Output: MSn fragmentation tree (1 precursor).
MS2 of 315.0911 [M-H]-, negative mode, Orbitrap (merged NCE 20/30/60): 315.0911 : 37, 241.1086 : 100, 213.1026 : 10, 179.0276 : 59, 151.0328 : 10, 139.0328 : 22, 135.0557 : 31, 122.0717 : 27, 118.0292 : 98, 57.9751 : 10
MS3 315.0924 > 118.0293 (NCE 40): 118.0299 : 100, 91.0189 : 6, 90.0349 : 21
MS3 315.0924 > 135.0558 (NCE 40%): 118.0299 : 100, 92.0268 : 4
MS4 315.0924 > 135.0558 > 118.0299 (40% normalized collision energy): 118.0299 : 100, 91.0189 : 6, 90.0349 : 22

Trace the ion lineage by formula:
C15H15N4O2S- -(C8H11N3OS)-> C7H4NO-
C15H15N4O2S- -(C8H8N2OS)-> C7H7N2O- -(H3N)-> C7H4NO-
FORMULA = C15H16N4O2S
SMILES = Cc1cc(C)nc(SCC(=O)NN=Cc2cccc(O)c2)n1
